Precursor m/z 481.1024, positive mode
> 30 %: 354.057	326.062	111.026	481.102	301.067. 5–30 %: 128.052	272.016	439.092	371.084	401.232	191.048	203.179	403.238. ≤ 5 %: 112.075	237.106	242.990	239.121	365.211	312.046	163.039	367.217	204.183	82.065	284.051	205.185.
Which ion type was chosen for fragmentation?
[M+H]+
Proposed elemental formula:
C20H24N4O4S3
Fragment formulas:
354.057 C14H16N3O4S2+, 326.062 C13H16N3O3S2+, 301.067 C12H17N2O3S2+, 128.052 C6H10NS+, 111.026 C6H7S+
Report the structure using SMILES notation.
Cc1nc(-c2cc(S(=O)(=O)N3CCC(C(=O)NCCc4cccs4)CC3)c(C)s2)no1
Instrument:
Orbitrap ID-X
Collision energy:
NCE 20%
